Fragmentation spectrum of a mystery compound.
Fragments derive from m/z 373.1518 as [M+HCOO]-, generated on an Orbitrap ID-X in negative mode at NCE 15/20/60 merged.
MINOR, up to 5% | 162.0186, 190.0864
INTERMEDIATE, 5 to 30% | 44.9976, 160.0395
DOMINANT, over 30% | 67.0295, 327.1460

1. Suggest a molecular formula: C17H20N4O3
2. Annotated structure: COc1ccc(OC)c2c1cc(C(=O)NCCn1ccnc1)n2C
3. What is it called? N-[2-(1H-imidazol-1-yl)ethyl]-4,7-dimethoxy-1-methyl-1H-indole-2-carboxamide
